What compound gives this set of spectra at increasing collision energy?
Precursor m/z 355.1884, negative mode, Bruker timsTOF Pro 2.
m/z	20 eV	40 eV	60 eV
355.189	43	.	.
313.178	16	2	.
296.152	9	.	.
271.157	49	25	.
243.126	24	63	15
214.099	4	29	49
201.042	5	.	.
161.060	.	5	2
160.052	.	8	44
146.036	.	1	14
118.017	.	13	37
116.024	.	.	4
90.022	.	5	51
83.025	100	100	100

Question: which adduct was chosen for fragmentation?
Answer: [M-H]-
Question: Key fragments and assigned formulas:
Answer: 313.178 C16H21N6O-; 271.157 C15H19N4O-; 243.126 C13H15N4O-; 214.099 C12H12N3O-; 160.052 C8H6N3O-; 146.036 C7H4N3O-; 90.022 C5H2N2-; 83.025 C3H3N2O-
Question: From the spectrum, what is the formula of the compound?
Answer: C18H24N6O2
Question: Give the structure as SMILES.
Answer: CCN(Cc1noc(C)n1)C1CCCN(C(=O)c2c[nH]c(C#N)c2)CC1
Question: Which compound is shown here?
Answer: 4-(4-{ethyl[(5-methyl-1,2,4-oxadiazol-3-yl)methyl]amino}azepane-1-carbonyl)-1H-pyrrole-2-carbonitrile
